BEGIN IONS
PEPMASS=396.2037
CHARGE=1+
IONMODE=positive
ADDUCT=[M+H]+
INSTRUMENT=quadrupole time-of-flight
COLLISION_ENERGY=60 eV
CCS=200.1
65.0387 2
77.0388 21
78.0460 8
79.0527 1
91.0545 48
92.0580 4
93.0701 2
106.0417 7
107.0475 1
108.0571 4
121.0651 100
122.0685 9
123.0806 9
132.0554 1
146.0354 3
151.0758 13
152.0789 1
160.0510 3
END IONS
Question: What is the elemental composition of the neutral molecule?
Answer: C21H25N5O3
Question: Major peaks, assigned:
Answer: 151.0758 C9H11O2+, 123.0806 C8H11O+, 121.0651 C8H9O+, 91.0545 C7H7+, 77.0388 C6H5+
Question: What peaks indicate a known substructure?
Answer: 121.0651 = methoxybenzyl, 91.0545 = benzyl/tropylium, 77.0388 = phenyl
Question: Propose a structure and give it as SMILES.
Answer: COc1ccc(Cn2ncc3cc(C(=O)N4CCCNCC4)cnc32)c(OC)c1
